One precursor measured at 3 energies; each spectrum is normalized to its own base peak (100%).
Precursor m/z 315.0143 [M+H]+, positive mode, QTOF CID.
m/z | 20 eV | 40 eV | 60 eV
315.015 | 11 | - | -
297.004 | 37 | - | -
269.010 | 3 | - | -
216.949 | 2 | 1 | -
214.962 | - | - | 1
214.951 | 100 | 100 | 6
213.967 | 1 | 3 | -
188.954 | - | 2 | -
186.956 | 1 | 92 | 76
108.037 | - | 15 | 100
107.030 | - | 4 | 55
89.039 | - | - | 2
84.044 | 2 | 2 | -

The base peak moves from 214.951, C8H5BrFO+, at the lowest energy to 108.037, C7H5F+, at the highest.
- What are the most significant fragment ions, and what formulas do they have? 297.004 C12H11BrFN2O+; 214.951 C8H5BrFO+; 186.956 C7H5BrF+; 108.037 C7H5F+; 107.030 C7H4F+
- Predicted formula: C12H12BrFN2O2
- Structure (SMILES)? Cc1c(Br)cc(F)cc1C(=O)NC1CCNC1=O
